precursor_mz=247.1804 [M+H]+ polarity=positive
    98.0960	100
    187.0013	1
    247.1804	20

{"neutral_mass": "246.1732", "formula": "C15H22N2O", "class": "Piperidinecarboxylic acids and derivatives", "smiles": "Cc1cccc(C)c1NC(=O)C1CCCCN1C", "name": "mepivacaine", "instrument": "Orbitrap ID-X", "collision_energy": "NCE 20"}
